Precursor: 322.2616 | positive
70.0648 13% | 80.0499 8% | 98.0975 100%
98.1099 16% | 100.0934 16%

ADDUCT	[M+H-H2O]+
NEUTRAL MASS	339.2634
FORMULA	C17H33N5O2
SMILES	N(CC(CN)NC(=O)C1(C)CCCCN1)C(=O)C1(C)CCCCN1
INSTRUMENT	Bruker timsTOF Pro 2
COLLISION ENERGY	60 eV
CCS	181.1
